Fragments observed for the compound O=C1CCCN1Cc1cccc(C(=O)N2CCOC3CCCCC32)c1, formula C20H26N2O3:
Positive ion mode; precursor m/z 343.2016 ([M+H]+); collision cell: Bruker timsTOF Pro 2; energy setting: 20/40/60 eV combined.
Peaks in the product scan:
tall, above 30% of base peak: m/z 202.087 [C12H12NO2+] 119.050 [C8H7O+] 343.202 [C20H27N2O3+]
medium, 5-30%: m/z 91.055 [C7H7+] 98.060 [C5H8NO+]
short, below 5%: m/z 174.092 [C11H12NO+] 245.128 [C14H17N2O2+] 246.117 135.044 [C8H7O2+] 125.016 [C8HN2+]
Collision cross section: 182.7
